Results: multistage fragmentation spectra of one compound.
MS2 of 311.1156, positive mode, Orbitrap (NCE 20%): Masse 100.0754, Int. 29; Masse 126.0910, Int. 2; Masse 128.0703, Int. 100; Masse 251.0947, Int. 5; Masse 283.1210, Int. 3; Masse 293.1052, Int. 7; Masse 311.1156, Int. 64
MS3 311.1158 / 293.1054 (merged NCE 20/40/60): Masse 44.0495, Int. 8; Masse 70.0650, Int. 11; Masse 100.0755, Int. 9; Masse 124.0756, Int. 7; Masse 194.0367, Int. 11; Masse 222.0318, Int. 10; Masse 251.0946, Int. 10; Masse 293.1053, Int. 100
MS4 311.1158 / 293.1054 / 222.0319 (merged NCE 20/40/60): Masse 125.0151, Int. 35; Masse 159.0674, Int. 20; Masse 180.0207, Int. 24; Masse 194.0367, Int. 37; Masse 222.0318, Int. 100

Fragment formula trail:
C15H20ClN2O3+, minus H2O gives C15H18ClN2O2+, minus C4H9N gives C11H9ClNO2+
adduct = [M+H]+
formula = C15H19ClN2O3
smiles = CCN1CCOC(CC(=O)Nc2ccc(C)c(Cl)c2)C1=O
